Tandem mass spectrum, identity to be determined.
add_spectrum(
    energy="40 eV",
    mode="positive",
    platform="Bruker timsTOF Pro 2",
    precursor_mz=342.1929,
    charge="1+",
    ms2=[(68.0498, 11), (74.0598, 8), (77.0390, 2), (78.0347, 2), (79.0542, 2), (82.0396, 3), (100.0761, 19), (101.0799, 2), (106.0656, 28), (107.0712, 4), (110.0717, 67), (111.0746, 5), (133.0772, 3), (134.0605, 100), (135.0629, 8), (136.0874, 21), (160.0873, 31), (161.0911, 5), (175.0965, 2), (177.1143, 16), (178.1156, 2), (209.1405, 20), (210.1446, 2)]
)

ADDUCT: [M+H]+
NEUTRAL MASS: 341.1852
PRECURSOR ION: C18H24N5O2+
FRAGMENTS: 160.0873 C9H10N3+, 136.0874 C7H10N3+, 134.0605 C8H8NO+, 110.0717 C5H8N3+, 106.0656 C7H8N+
FORMULA: C18H23N5O2
RDBE: 10
GROUPS: amide; methoxy; pyridine; pyrrolidine
SMILES: COC1CC(c2nc(C3CC3)n[nH]2)N(C(=O)Cc2ccc(C)nc2)C1
